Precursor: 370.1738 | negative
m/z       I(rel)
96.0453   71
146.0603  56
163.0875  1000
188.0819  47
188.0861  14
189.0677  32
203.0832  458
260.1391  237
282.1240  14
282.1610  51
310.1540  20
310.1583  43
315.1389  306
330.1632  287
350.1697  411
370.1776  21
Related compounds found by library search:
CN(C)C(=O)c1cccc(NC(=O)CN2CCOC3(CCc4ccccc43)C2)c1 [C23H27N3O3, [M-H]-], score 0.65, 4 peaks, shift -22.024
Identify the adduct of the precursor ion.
[M-H]-
Monoisotopic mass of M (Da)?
371.1821
Which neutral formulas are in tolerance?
C15H25N5O6 (+1.6 ppm), C18H24F3N3O2 (-2.7 ppm), C16H23F6N3 (+3.9 ppm), C11H24F3N9S (-4.5 ppm); 56 CHNOPSFCl formulas within 10 ppm
What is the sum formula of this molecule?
C18H24F3N3O2
Give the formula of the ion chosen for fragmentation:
C18H23F3N3O2-
Enter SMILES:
C(F)(F)(F)C1CCN(CC(=O)Nc2cccc(C(=O)N(C)C)c2)C1(C)C
Instrument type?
Bruker timsTOF Pro 2
CE:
40 eV
CCS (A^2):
189.0
